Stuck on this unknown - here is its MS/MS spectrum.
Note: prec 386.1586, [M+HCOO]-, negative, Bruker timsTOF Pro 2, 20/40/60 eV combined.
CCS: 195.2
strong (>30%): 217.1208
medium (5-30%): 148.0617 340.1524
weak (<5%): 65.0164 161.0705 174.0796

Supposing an [M+HCOO]- ion, M works out to 386.1586 - 44.9982 = 341.1604 Da.
Elemental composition C16H19N7O2 (+1.1 ppm, RDBE 11), picked from 42 formulas within 10 ppm.
Assigned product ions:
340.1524 C16H18N7O2-, loss of formic acid from the adduct (CH2O2)
217.1208 C10H13N6-, loss of C7H7NO4
174.0796 C8H8N5-, loss of C9H12N2O4
Substructure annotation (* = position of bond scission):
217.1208 *N1CCN(c2ncnc3c2cnn3C)CC1
Candidate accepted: Cn1ncc2c(N3CCN(C(=O)NCc4ccco4)CC3)ncnc21, C16H19N7O2.
